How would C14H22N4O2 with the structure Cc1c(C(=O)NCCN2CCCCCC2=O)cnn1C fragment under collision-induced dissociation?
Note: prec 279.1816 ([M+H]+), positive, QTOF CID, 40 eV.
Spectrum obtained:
msms <- data.frame(peak_mz = c(123.0557, 140.1073, 139.1235),
  ab = c(100, 11, 8))
